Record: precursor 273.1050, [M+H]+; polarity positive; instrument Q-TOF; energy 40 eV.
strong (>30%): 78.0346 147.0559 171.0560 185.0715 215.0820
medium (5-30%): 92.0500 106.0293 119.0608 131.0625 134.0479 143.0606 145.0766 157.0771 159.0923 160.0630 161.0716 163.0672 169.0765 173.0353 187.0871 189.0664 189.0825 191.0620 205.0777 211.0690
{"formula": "C12H14F2N2O3", "smiles": "CC1(C(F)F)CN(c2ncccc2C(=O)O)CCO1"}
